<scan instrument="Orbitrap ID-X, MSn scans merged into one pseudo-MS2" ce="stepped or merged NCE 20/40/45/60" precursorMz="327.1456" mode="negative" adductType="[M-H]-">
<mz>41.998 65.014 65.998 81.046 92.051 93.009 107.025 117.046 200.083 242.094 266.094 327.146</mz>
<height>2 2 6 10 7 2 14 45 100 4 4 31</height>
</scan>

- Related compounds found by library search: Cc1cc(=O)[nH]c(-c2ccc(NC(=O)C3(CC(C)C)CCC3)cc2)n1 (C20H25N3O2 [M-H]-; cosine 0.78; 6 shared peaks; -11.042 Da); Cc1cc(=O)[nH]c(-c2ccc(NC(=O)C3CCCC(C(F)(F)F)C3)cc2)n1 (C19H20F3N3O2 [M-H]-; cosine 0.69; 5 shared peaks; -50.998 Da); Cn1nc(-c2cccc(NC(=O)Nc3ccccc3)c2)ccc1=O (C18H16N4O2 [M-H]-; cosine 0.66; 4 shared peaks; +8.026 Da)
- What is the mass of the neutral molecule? 328.1535
- Formulas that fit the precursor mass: C12H20F4N4O2 (+1.9 ppm), C17H20N4O3 (-2.0 ppm), C16H28Cl2F2 (-2.2 ppm), C10H17FN10O2 (+2.7 ppm), C14H29FO3S2 (-4.1 ppm); 24 CHNOPSFCl formulas within 5 ppm
- Top-ranked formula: C17H20N4O3
- Which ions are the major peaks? 266.094 C15H12N3O2-; 242.094 C13H12N3O2-; 200.083 C11H10N3O-; 107.025 C5H3N2O-; 92.051 C6H6N-; 81.046 C4H5N2-; 65.998 C3NO-
- Any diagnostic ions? 41.998 = cyanate
- Structure, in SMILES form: Cc1cc(=O)nc(-c2ccc(NC(=O)CC3COCCN3)cc2)[nH]1
